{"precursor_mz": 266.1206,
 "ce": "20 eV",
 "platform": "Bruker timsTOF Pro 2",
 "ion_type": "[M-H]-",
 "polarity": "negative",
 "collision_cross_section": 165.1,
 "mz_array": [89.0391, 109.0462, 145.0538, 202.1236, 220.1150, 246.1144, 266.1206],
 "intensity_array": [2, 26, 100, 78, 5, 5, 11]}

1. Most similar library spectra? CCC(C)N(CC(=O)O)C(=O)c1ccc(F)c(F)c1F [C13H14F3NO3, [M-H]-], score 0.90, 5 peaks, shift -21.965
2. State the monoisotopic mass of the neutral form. 267.1271
3. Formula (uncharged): C14H18FNO3
4. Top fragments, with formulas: 246.1144 C14H16NO3-; 220.1150 C13H15FNO-; 202.1236 C13H16NO-; 145.0538 C9H7NO-; 109.0462 C7H6F-
5. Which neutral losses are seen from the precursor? FH (hydrogen fluoride) to 246.1144, CH2O2 (formic acid (or H2O + CO)) to 220.1150
6. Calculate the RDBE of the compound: 6
7. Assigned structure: CCC(C)N(CC(=O)O)C(=O)c1ccc(C)cc1F
